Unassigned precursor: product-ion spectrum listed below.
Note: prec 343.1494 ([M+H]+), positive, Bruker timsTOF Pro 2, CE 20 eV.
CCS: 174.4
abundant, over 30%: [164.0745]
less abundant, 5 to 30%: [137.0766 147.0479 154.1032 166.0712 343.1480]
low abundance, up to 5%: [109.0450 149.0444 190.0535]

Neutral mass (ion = [M+H]+): 343.1494 - 1.0073 = 342.1421 Da.
63 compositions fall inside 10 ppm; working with C16H23FN2O3S (+2.3 ppm; RDBE 6).
Fragment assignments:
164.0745 C6H14NO2S+, loss of C10H10FNO
154.1032 C9H13FN+, loss of C7H11NO3S
147.0479 C6H11O2S+, loss of C10H13FN2O
137.0766 C9H10F+, loss of C7H14N2O3S
With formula C16H23FN2O3S, the structure that explains the spectrum is CC(Cc1ccc(F)cc1)NC(=O)NCC1CCS(=O)(=O)CC1.
A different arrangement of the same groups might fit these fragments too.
